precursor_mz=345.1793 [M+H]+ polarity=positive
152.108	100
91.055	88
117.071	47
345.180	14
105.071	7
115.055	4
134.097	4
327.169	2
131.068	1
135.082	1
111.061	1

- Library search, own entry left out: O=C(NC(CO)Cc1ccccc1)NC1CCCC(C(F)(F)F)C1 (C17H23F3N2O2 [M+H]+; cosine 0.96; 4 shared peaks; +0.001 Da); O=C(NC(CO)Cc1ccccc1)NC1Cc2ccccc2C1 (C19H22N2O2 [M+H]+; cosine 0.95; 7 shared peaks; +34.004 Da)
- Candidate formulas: C14H25ClN6O2 (-2.1 ppm), C17H23F3N2O2 (+2.5 ppm), C16H29N2O2PS (+9.6 ppm), C15H22F6N2 (+9.6 ppm), C18H29ClO4 (-9.9 ppm); 51 CHNOPSFCl formulas within 10 ppm
- State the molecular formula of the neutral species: C17H23F3N2O2
- Compound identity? 3-[(2S)-1-hydroxy-3-phenylpropan-2-yl]-1-[4-(trifluoromethyl)cyclohexyl]urea
- Give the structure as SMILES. C(=O)(NC1CCC(C(F)(F)F)CC1)NC(CO)Cc1ccccc1
- MS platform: Bruker timsTOF Pro 2
- Energy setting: 20/40/60 eV combined
- CCS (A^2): 177.3
